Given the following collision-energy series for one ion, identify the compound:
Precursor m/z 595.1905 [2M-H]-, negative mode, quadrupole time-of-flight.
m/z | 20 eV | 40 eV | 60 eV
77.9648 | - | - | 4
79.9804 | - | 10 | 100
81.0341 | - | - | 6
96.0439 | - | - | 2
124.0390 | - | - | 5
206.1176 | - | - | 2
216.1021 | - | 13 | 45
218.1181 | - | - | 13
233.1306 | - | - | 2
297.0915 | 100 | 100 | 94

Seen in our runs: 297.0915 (C13H17N2O4S-) tops the low-energy scan, 79.9804 (H2NO2S-) tops the high-energy scan.
Fragment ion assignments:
297.0915 C13H17N2O4S-, 218.1181 C13H16NO2-, 79.9804 H2NO2S-
Q: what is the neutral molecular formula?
C13H18N2O4S
Enter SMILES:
Cc1oc(S(N)(=O)=O)cc1C(=O)NCC1CC=CCC1
